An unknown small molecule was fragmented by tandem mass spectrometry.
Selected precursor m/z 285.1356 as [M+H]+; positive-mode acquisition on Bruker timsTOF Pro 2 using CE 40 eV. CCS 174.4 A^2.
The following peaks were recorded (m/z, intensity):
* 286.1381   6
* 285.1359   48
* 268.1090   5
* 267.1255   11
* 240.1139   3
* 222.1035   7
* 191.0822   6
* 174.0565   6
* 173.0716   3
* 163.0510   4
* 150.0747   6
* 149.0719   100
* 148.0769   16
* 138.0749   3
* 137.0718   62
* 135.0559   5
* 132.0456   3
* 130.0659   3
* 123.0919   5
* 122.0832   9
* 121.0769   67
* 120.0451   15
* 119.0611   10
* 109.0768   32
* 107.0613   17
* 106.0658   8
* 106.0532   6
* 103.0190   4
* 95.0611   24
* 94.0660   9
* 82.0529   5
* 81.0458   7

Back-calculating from [M+H]+, 285.1356 - 1.0073 yields a neutral mass of 284.1283 Da.
Candidates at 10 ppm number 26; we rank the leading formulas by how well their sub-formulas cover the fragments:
C15H16N4O2 +3.5 ppm, 95%
C12H17FN4O3 -0.5 ppm, 91%
C10H17ClN8 +6.5 ppm, 89%
C8H13FN10O +8.9 ppm, 89%
The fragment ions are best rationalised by C15H16N4O2 (delta +3.5 ppm, RDBE 10).
Can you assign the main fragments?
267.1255 C15H15N4O+, loss of water (H2O)
149.0719 C8H9N2O+, loss of C7H8N2O
148.0769 C9H10NO+, loss of C6H7N3O
137.0718 C7H9N2O+, loss of C8H8N2O
121.0769 C7H9N2+, loss of C8H8N2O2
120.0451 C7H6NO+, loss of C8H11N3O
109.0768 C6H9N2+, loss of C9H8N2O2
107.0613 C6H7N2+, loss of C9H10N2O2
95.0611 C5H7N2+, loss of C10H10N2O2
Product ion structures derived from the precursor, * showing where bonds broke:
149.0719 *C(=O)C1CCc2nccn2C1
137.0718 *Nc1ccc(C(N)=O)cc1
121.0769 *C1CCc2nccn2C1
120.0451 *c1ccc(C(N)=O)cc1
Confirmed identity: N-(4-carbamoylphenyl)-5H,6H,7H,8H-imidazo[1,2-a]pyridine-6-carboxamide, C15H16N4O2, N(C(=O)C1CCc2nccn2C1)c1ccc(C(N)=O)cc1
